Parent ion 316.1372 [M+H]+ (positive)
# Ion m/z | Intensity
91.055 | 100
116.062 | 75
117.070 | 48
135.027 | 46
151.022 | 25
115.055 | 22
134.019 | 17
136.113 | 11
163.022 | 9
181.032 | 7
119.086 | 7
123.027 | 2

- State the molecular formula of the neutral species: C18H21NO2S
- Formula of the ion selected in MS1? C18H22NO2S+
- Which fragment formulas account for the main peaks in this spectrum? 151.022 C8H7OS+; 136.113 C9H14N+; 135.027 C8H7S+; 134.019 C8H6S+; 117.070 C9H9+; 116.062 C9H8+; 115.055 C9H7+; 91.055 C7H7+
- Which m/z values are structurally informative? 91.055 = benzyl/tropylium
- Structural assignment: O=S1(=O)CCC(NCCCc2ccccc2)c2ccccc21
- Which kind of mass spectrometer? Bruker timsTOF Pro 2
- Energy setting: 40 eV
- Collision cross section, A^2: 169.1
